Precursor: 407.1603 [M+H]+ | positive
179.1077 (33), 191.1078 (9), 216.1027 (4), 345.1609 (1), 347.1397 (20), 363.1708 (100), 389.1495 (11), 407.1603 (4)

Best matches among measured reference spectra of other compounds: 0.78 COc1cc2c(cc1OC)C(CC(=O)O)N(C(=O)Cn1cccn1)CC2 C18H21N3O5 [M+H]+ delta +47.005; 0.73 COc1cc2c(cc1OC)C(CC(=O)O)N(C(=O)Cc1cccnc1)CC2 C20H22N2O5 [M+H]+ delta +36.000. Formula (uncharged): C23H22N2O5. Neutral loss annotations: H2O (water) to 389.1495, CO2 (carbon dioxide) to 363.1708, C2H4O2 (acetic acid) to 347.1397. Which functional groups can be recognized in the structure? carboxylic acid; amide; methoxy; benzene ring; pyridine. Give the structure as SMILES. COc1cc2c(cc1OC)C(CC(=O)O)N(C(=O)c1ccc3ccccc3n1)CC2. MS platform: Bruker timsTOF Pro 2. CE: 20 eV. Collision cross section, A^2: 197.8.
